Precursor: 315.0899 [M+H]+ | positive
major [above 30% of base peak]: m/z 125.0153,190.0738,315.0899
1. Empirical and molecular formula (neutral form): C17H15ClN2O2
2. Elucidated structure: COc1cc(N)c2nc(OCc3cccc(Cl)c3)ccc2c1
3. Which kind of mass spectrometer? Orbitrap ID-X
4. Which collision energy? NCE 20%
